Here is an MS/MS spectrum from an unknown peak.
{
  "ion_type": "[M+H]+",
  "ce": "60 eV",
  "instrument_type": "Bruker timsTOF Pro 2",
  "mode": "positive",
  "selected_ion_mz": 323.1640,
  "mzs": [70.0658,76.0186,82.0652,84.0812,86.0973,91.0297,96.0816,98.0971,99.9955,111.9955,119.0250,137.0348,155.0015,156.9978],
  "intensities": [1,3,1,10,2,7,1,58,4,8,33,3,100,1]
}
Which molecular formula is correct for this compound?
C16H23ClN4O
2D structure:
O=C(Nc1cncc(Cl)c1)N1CCC(CN2CCCCC2)C1
Compound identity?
N-(5-chloropyridin-3-yl)-3-[(piperidin-1-yl)methyl]pyrrolidine-1-carboxamide
